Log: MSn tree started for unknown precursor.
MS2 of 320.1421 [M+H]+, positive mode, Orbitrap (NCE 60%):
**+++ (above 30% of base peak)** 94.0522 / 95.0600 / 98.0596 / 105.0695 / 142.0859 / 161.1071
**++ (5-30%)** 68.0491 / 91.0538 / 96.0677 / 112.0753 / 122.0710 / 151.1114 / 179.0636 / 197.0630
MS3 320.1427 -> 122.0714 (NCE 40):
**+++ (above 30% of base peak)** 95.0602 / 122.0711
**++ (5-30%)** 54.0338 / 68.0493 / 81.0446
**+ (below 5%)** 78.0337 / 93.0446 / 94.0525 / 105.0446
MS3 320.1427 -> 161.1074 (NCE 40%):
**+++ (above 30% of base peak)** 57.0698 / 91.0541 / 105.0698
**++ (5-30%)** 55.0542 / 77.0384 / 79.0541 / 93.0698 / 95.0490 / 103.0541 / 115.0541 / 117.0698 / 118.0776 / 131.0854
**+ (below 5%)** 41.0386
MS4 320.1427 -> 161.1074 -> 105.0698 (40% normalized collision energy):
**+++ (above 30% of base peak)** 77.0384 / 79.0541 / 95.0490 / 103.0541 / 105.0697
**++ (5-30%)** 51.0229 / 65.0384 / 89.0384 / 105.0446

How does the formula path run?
C16H22N3O2S+ -(C10H14O2S)-> C6H8N3+
Formula: C16H21N3O2S
Which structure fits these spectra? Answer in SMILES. CC(C)(C)c1ccc(S(=O)(=O)N2CCc3nc[nH]c3C2)cc1
